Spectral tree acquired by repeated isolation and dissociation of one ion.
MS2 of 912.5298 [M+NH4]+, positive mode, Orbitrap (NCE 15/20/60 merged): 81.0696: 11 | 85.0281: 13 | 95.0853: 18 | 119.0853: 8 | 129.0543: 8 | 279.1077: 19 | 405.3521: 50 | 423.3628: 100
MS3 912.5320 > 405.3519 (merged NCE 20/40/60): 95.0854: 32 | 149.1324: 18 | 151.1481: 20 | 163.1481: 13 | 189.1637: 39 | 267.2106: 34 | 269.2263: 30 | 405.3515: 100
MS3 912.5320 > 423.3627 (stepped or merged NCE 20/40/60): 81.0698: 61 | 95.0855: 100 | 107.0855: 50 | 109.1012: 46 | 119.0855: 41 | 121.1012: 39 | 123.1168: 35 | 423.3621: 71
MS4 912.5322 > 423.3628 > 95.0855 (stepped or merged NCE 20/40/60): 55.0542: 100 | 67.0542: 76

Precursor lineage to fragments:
C47H78NO16+ -(C17H33NO16)-> C30H45+
C47H78NO16+ -(C17H31NO15)-> C30H47O+
Which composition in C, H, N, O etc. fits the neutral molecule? C47H74O16
Based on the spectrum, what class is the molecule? Terpene glycosides
Candidate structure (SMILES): CC1OC(OC2C(O)C(C(=O)O)OC(OC3CCC4(C)C(CCC5(C)C4C=CC4=C6CC(C)(C)CC(O)C6(C)CCC45C)C3(C)C)C2OC2OCC(O)C(O)C2O)C(O)C(O)C1O
Which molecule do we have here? challenge-149
